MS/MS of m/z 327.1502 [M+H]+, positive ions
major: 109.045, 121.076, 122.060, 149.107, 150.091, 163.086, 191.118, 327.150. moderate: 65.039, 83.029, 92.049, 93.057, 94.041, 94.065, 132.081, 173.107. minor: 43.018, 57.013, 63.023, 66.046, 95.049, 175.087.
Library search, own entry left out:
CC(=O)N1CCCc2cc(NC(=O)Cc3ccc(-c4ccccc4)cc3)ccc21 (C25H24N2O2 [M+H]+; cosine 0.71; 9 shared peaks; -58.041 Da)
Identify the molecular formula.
C19H19FN2O2
Which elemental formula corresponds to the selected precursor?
C19H20FN2O2+
Structure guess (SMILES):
CC(=O)Nc1cccc2c1CCCN2C(=O)Cc1cccc(F)c1
Instrument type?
Orbitrap ID-X, MSn scans merged into one pseudo-MS2
CE:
stepped or merged NCE 20/40/45/60
